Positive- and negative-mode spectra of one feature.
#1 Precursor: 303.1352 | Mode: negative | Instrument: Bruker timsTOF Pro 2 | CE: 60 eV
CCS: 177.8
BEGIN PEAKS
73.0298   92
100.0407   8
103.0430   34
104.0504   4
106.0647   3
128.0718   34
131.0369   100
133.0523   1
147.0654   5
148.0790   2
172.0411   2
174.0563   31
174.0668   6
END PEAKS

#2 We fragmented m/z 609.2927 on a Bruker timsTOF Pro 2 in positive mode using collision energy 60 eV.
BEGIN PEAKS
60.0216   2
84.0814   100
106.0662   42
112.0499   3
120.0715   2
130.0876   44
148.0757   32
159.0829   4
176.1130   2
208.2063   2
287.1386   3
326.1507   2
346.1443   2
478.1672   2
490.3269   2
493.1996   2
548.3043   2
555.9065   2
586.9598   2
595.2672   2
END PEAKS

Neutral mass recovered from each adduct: 304.1425 from 303.1352 as [M-H]-; 304.1427 from 609.2927 as [2M+H]+.
1. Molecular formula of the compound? C16H20N2O4
2. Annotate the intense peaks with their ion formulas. from the [M-H]- precursor, 174.0563 C10H8NO2-; 128.0718 C6H10NO2-; 103.0430 C7H5N-; 100.0407 C4H6NO2-; 73.0298 C3H5O2-
3. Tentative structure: CC(=O)Nc1ccc(CC(=O)N(C2CC2)C(C)C(=O)O)cc1
4. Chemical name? 2-[N-cyclopropyl-2-(4-acetamidophenyl)acetamido]propanoic acid
